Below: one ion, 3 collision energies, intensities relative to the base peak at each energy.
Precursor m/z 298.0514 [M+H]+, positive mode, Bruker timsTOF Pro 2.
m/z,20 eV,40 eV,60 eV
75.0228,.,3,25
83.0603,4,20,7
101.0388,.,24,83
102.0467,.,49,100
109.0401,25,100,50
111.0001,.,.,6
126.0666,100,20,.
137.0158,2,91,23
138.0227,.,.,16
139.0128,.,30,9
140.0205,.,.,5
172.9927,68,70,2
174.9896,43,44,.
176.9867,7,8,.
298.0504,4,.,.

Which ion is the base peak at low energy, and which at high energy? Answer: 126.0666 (C5H8N3O+) and 102.0467 (C8H6+), respectively.
Q: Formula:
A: C13H13Cl2N3O
Q: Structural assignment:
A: CC(NC(=O)c1cnn(C)c1)c1ccc(Cl)c(Cl)c1
